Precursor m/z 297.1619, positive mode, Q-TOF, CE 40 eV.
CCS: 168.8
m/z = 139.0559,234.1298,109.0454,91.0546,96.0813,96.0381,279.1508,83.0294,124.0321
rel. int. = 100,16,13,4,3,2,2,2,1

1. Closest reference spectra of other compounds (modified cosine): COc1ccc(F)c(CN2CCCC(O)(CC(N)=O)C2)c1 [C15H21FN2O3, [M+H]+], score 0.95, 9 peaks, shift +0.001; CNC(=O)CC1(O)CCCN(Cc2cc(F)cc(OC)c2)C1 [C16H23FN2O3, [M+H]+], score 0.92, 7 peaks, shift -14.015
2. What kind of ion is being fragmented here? [M+H]+
3. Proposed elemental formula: C15H21FN2O3
4. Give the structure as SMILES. COc1cc(F)cc(CN2CCCC(O)(CC(N)=O)C2)c1
5. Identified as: 2-{1-[(3-fluoro-5-methoxyphenyl)methyl]-3-hydroxypiperidin-3-yl}acetamide
